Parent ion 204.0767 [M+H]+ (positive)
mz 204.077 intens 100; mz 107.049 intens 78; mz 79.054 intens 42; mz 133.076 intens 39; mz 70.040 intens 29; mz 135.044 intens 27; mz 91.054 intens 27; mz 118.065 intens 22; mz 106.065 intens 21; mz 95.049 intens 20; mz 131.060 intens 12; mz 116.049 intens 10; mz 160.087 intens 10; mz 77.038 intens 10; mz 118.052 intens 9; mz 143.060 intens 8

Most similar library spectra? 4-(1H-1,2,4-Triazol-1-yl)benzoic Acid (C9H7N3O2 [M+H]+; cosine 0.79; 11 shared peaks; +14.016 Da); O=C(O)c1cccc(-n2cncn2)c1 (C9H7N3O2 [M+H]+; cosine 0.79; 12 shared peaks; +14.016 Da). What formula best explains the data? C10H9N3O2. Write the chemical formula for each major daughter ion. 160.087 C9H10N3+; 135.044 C8H7O2+; 107.049 C7H7O+; 95.049 C6H7O+; 91.054 C7H7+; 79.054 C6H7+; 77.038 C6H5+; 70.040 C2H4N3+. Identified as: 3-methyl-4-(1H-1,2,4-triazol-1-yl)benzoic acid. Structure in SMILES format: c1cc(C(=O)O)cc(C)c1-n1cncn1. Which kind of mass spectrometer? Orbitrap ID-X. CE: 45% (normalized).
